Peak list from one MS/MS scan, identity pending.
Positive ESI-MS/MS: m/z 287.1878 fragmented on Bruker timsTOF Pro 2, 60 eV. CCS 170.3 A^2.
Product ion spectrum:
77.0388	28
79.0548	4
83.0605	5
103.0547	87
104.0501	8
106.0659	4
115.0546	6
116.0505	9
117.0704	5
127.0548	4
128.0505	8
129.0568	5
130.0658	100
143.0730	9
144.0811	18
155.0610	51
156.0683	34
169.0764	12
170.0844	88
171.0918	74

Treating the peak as [M+H]+ leaves a neutral of 287.1878 - 1.0073 = 286.1805 Da.
11 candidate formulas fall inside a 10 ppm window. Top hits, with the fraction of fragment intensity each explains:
C13H23FN4O2 +0.1 ppm, 10%
C14H27N2O2P -1.7 ppm, 9%
C16H22N4O +4.1 ppm, 100%
C13H26N4OS -7.7 ppm, 7%
C9H19FN10 +9.5 ppm, 78%
Record: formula C16H22N4O; mass accuracy +4.1 ppm; RDBE 8; chosen by fragment support.
Major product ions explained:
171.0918 C11H11N2+, loss of C5H12N2O
170.0844 C11H10N2+, loss of C5H13N2O
156.0683 C10H8N2+, loss of C6H15N2O
155.0610 C10H7N2+, loss of C6H16N2O
77.0388 C6H5+, loss of C10H18N4O; phenyl
Fragment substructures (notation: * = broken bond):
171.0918 *C(c1ccccc1)c1nccn1C
170.0844 *C(c1ccccc1)c1nccn1C
156.0683 *C(c1ccccc1)c1nccn1*
155.0610 *C(c1ccccc1)c1nccn1*
Structure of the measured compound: 1-[(1-methyl-1H-imidazol-2-yl)(phenyl)methyl]-3-(2-methylpropyl)urea, C16H22N4O, CC(C)CNC(=O)NC(c1ccccc1)c1nccn1C.
